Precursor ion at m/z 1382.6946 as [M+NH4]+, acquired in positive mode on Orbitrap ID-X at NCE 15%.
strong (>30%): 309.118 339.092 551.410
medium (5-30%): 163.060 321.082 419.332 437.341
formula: C65H104O30
smiles: CCCC=CC(=O)OC1CC(C)(C)CC2C13C(O)CC1(C)C4(C)CCC5C(C)(C)C(OC6OC(C(=O)O)C(O)C(OC7OC(CO)C(O)C(O)C7OC7OC(C)C(O)C(O)C7OC7OCC(O)(CO)C7O)C6OC6OC(CO)C(O)C(O)C6O)CCC5(C)C4CCC21OC3O
